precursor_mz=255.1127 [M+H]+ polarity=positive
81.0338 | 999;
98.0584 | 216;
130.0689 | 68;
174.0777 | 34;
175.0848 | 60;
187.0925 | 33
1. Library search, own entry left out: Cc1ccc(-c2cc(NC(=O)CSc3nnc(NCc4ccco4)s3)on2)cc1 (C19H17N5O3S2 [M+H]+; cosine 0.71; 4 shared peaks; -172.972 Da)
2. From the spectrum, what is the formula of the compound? C15H14N2O2
3. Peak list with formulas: 175.0848 C10H11N2O+, 174.0777 C10H10N2O+, 98.0584 C5H8NO+, 81.0338 C5H5O+
4. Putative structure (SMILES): N#Cc1ccc(CCC(=O)NCc2ccco2)cc1
5. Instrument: Bruker timsTOF Pro 2
6. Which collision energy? 20 eV
7. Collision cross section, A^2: 159.4
